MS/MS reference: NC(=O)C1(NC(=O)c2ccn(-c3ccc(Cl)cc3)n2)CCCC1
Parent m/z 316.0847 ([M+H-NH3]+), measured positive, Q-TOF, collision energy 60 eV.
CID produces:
79.053:8[C6H7+] 81.045:7[C4H5N2+] 114.034:20 141.045:22[C9H5N2+] 142.053:100[C9H6N2+] 150.012:5 205.016:30[C10H6ClN2O+]
